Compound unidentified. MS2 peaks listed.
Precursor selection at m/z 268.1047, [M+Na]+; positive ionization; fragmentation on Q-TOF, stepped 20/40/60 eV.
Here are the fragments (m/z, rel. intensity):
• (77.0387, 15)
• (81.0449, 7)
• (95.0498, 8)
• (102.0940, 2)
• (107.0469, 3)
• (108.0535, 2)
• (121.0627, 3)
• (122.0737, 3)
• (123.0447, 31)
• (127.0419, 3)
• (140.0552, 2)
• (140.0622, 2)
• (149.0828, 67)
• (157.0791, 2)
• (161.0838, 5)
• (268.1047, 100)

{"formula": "C13H15N3O2", "smiles": "COc1ccc(CNC(=O)Cn2cccn2)cc1"}
